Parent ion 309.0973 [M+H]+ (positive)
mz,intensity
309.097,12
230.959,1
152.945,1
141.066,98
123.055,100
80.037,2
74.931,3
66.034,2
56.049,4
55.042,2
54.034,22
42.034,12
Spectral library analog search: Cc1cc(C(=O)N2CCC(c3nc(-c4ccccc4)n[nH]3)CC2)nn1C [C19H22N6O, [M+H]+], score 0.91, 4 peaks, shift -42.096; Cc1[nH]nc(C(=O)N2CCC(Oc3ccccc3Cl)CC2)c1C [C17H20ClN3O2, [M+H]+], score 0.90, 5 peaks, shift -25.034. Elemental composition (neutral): C11H12F4N4O2. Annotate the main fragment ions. 123.055 C6H7N2O+; 54.034 C3H4N+; 42.034 C2H4N+. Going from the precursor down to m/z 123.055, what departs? C5H6F4N2O. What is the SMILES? Cc1cc(C(=O)N2N=C(C(F)F)CC2(O)C(F)F)nn1C. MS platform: Orbitrap ID-X, MSn scans merged into one pseudo-MS2. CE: stepped or merged NCE 15/20/40/60.
